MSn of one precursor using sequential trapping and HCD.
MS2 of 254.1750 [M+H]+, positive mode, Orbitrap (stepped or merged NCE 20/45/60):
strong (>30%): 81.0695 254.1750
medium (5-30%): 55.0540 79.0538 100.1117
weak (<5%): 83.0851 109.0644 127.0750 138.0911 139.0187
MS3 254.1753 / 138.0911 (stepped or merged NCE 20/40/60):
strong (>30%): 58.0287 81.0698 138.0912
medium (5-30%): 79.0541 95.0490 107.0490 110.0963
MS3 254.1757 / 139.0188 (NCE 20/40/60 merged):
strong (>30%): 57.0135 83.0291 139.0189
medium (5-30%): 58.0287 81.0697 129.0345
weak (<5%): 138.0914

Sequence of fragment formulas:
C14H24NO3+, minus C6H12O2 gives C8H12NO+
{"formula": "C14H23NO3", "name": "(1r,4r)-4-(2,4-dimethylpyrrolidine-1-carbonyl)cyclohexane-1-carboxylic acid", "smiles": "C1(C)CC(C)CN1C(=O)C1CCC(C(=O)O)CC1"}
